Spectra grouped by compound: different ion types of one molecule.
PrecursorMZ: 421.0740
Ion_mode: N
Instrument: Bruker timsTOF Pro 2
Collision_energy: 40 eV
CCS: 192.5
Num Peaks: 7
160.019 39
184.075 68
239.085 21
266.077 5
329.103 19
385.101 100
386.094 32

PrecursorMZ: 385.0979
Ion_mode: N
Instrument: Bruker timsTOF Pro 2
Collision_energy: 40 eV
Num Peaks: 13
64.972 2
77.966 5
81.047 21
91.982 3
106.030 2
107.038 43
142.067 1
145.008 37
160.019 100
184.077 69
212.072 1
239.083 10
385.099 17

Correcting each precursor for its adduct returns 386.1046 from 421.0740 as [M+Cl]-; 386.1052 from 385.0979 as [M-H]-.
{"formula": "C18H18N4O4S", "fragments": "from the [M+Cl]- precursor, 385.101 C18H17N4O4S-", "smiles": "Cn1cnc(S(=O)(=O)NCC(=O)Nc2ccc(Oc3ccccc3)cc2)c1"}
